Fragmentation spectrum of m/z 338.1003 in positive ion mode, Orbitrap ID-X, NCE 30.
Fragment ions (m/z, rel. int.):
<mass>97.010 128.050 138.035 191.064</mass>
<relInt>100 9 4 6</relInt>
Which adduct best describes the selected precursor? [M+H]+. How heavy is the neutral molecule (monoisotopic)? 337.0919. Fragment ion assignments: 128.050 C9H6N+. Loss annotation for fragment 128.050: C6H14N2O2S2. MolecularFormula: C15H19N3O2S2. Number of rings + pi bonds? 8. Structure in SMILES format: O=S(C)(=O)c1ccc(N2CCN(Cc3cccs3)CC2)nc1.
